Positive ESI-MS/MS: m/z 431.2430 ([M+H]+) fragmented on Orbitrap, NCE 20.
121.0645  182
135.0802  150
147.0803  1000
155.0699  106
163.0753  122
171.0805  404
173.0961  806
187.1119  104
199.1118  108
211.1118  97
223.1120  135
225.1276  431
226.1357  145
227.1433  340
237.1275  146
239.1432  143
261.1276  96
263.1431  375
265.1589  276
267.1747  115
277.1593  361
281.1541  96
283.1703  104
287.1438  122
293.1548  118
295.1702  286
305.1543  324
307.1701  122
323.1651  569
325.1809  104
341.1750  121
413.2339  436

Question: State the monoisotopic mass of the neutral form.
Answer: 430.2355
Question: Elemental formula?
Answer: C25H34O6
Question: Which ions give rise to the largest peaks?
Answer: 413.2339 C25H33O5+, 323.1651 C21H23O3+, 225.1276 C16H17O+, 173.0961 C12H13O+, 147.0803 C10H11O+
Question: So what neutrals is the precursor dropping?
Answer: H2O (water) to 413.2339
Question: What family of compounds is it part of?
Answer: Lipids and lipid-like molecules > Steroids and steroid derivatives > Hydroxysteroids
Question: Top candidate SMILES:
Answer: CCCC1OC2CC3C4CCC5=CC(=O)C=CC5(C)C4C(O)CC3(C)C2(C(=O)CO)O1
Question: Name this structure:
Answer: budesonide
